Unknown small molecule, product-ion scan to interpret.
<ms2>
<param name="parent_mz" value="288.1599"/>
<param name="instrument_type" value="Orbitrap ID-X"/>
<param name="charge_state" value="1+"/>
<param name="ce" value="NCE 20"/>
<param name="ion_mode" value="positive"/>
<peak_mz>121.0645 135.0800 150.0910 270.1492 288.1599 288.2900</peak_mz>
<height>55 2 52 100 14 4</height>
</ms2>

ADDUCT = [M+H]+
FORMULA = C17H21NO3
SMILES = CC(NCCc1ccc(O)cc1)C(O)c1ccc(O)cc1
NAME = ritodrine
